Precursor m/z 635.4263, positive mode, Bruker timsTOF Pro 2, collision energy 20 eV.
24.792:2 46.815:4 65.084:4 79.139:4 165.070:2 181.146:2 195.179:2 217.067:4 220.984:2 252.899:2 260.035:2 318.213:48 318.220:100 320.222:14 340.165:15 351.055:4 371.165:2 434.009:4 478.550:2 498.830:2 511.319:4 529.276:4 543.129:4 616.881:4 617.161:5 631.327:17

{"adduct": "[2M+H]+", "formula": "C18H27N3O2", "smiles": "CC(C)C(CC(=O)N1CCCN(C(N)=O)CC1)c1ccccc1"}
